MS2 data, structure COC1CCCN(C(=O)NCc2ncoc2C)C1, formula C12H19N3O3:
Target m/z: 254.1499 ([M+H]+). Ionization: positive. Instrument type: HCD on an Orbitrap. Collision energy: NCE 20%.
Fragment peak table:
0-5%: 160.0965. 5-30%: 84.0804 [C5H10N+] 96.0440 [C5H6NO+] 139.0498 [C6H7N2O2+] 142.0858 [C7H12NO2+] 159.1124 [C7H15N2O2+] 254.1498 [C12H20N3O3+]. 30-100%: 116.1065 [C6H14NO+].
